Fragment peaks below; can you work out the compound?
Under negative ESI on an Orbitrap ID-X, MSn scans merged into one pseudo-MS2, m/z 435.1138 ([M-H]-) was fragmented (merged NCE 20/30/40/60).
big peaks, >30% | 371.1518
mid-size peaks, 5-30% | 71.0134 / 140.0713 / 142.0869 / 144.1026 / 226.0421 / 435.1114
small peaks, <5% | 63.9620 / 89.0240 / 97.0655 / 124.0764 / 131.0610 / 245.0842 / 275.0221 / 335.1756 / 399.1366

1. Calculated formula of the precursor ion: C21H24ClN2O4S-
2. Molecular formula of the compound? C21H25ClN2O4S
3. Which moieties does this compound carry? carboxylic acid, secondary amine, aniline nitrogen, sulfonamide, benzene ring, aryl chloride
4. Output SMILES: CN1c2ccccc2C(NCCCCCCC(=O)O)c2ccc(Cl)cc2S1(=O)=O
5. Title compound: Tianeptine
